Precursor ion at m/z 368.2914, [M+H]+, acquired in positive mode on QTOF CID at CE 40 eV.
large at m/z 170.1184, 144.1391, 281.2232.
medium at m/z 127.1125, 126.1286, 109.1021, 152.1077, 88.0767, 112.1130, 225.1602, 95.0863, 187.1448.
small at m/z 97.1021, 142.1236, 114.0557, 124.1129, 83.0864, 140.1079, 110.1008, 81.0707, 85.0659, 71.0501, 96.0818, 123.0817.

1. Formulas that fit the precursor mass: C13H37N9OS (-0.1 ppm), C20H37N3O3 (+1.7 ppm), C14H38N7O2P (+4.5 ppm), C13H34FN9O2 (+5.9 ppm), C15H35F2N7O (-8.1 ppm); 14 CHNOPSFCl formulas within 10 ppm
2. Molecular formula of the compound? C20H37N3O3
3. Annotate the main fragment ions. 281.2232 C16H29N2O2+, 170.1184 C9H16NO2+, 152.1077 C9H14NO+, 144.1391 C8H18NO+, 127.1125 C8H15O+, 126.1286 C8H16N+, 109.1021 C8H13+, 88.0767 C4H10NO+
4. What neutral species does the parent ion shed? C4H9NO (morpholine) to 281.2232
5. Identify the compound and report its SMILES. C1N(C(=O)NCC2(N3CCOCC3)CCCCC2)CCC1(CO)CCC
6. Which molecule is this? 3-(hydroxymethyl)-N-{[1-(morpholin-4-yl)cyclohexyl]methyl}-3-propylpyrrolidine-1-carboxamide
